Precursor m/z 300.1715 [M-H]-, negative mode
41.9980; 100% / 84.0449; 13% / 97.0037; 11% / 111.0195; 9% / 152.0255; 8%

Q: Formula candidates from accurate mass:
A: C17H23N3O2 (-0.8 ppm), C12H24ClN7 (+2.0 ppm), C10H23N9S (-3.1 ppm), C12H26F3N3S (-3.9 ppm); 10 CHNOPSFCl formulas within 5 ppm
Q: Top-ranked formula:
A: C17H23N3O2
Q: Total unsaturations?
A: 8
Q: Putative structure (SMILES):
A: CCc1onc(C)c1NC(=O)NC(C)c1cc(C)cc(C)c1
Q: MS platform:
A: Orbitrap ID-X
Q: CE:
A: NCE 60
